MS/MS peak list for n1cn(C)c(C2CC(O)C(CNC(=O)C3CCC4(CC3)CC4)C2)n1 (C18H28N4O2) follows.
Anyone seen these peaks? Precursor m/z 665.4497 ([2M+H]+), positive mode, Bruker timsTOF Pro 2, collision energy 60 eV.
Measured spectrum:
109.1017, 0.088 / 150.1024, 0.023 / 162.1030, 0.385 / 179.1299, 0.759 / 180.1135, 0.174 / 197.1401, 1.000 / 315.2179, 0.299 / 333.2285, 0.516
